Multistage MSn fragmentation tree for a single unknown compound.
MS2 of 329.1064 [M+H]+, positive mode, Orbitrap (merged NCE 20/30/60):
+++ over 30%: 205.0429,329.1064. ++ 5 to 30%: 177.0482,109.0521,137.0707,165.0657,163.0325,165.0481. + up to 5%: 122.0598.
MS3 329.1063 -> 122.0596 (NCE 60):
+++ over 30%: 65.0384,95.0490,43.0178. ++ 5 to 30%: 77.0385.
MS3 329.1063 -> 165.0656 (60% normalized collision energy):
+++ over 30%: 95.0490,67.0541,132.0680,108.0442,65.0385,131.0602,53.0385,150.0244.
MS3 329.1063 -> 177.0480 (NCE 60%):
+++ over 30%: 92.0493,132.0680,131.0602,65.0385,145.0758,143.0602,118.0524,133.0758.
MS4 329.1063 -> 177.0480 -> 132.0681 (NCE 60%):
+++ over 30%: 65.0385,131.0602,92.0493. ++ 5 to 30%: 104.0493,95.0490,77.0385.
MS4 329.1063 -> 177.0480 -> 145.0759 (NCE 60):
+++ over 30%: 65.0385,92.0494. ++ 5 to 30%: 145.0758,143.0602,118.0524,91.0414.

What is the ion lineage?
C16H17N4O2S+ -(C8H8N2S)-> C8H9N2O2+
C16H17N4O2S+ -(C7H8N2O2)-> C9H9N2S+ -(CHS)-> C8H8N2+
C16H17N4O2S+ -(C7H8N2O2)-> C9H9N2S+ -(S)-> C9H9N2+
formula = C16H16N4O2S
smiles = Cc1ccc(C=NNC(=O)CSc2nc3ccccc3n2C)o1
